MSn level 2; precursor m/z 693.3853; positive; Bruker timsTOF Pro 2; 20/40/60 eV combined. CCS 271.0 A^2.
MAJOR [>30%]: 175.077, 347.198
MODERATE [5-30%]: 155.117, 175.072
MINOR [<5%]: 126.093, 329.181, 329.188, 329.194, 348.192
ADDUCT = [2M+H]+
FORMULA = C19H26N2O4
FRAGMENTS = 347.198 C19H27N2O4+, 175.077 C11H11O2+, 155.117 C8H15N2O+, 126.093 C7H12NO+
GROUPS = amide; alcohol; benzene ring; piperidine
SMILES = CNC(=O)CC1(O)CCCN(C(=O)c2cccc3c2OCC3(C)C)C1
